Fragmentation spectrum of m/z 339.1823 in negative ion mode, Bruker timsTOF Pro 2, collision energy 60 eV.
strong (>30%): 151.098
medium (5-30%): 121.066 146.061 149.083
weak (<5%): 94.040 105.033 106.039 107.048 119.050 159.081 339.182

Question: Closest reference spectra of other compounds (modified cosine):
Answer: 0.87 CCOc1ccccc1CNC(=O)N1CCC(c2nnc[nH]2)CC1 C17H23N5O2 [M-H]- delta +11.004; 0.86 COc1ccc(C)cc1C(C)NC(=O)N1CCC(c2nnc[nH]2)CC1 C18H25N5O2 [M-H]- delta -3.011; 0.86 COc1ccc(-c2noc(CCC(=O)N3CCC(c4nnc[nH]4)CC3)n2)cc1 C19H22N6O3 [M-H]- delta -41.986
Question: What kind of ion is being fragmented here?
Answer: [M-H]-
Question: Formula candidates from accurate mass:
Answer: C19H24N4O2 (-1.0 ppm), C13H29ClN4O4 (+5.4 ppm), C12H29N4O5P (+5.9 ppm), C15H20N10 (+6.9 ppm), C14H30ClFN4S (+9.4 ppm); 35 CHNOPSFCl formulas within 10 ppm
Question: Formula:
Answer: C19H24N4O2
Question: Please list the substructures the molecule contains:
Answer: amide; phenol; benzene ring; piperidine
Question: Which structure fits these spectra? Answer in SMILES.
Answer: CCc1ccc(O)c(C(=O)N2CCC(c3nncn3C3CC3)CC2)c1
